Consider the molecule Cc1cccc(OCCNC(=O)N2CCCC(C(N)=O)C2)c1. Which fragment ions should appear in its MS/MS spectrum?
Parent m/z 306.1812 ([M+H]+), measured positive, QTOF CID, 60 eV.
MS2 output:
67.0541 13
69.0701 3
82.0285 2
82.0653 7
84.0809 100
88.0392 9
91.0540 4
94.0652 9
100.0757 5
110.0602 7
112.0763 18
125.0708 3
125.0838 2
127.0867 5
181.0967 2
Collision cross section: 174.1
